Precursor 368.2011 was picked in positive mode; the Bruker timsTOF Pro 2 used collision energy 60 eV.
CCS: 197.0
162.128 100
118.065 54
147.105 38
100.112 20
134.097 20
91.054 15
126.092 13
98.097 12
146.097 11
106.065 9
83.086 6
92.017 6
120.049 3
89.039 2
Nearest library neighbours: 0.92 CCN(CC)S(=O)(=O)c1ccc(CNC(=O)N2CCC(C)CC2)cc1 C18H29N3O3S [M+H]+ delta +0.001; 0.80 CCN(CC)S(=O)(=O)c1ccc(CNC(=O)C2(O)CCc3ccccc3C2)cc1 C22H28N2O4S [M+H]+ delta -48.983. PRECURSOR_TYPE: [M+H]+. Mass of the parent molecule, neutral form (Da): 367.1930. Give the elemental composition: C18H29N3O3S. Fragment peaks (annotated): 126.092 C7H12NO+; 118.065 C8H8N+; 106.065 C7H8N+; 100.112 C6H14N+; 98.097 C6H12N+; 92.017 C2H6NOS+; 91.054 C7H7+; 83.086 C6H11+. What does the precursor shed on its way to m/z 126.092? C11H18N2O2S. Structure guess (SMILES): CCN(CC)S(=O)(=O)c1ccc(CNC(=O)N2CCCCCC2)cc1.
